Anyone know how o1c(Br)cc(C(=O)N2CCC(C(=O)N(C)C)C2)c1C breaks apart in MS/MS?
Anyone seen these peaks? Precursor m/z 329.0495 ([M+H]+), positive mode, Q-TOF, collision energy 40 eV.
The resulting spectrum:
(116.934, 5)[C3H2Br+] (158.944, 6)[C5H4BrO+] (186.939, 100)[C6H4BrO2+]
Collision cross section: 164.8
